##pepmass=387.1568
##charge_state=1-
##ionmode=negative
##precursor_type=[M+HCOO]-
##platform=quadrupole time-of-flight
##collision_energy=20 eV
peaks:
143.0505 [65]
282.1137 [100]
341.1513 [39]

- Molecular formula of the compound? C19H22N2O4
- Assigned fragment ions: 341.1513 C19H21N2O4-, 282.1137 C17H16NO3-, 143.0505 C10H7O-
- Note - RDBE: 10
- Putative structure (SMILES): C(C(N)=O)C1(O)CCCN(C(=O)COc2cccc3ccccc23)C1
